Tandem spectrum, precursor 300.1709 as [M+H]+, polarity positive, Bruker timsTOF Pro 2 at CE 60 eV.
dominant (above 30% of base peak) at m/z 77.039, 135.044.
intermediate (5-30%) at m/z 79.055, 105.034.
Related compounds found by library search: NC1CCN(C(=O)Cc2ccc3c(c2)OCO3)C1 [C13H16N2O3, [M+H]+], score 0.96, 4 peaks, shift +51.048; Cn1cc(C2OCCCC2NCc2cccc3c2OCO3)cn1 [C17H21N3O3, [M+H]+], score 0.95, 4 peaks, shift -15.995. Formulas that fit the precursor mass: C9H23ClFN7O (-0.1 ppm), C17H21N3O2 (+0.8 ppm), C9H25N5O4S (+3.0 ppm), C10H18FN9O (+6.0 ppm); 23 CHNOPSFCl formulas within 10 ppm. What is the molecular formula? C17H21N3O2. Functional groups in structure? tertiary amine, benzene ring, piperidine, pyrazole. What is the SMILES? Cc1cnn(C2CCCN(Cc3cccc4c3OCO4)C2)c1.
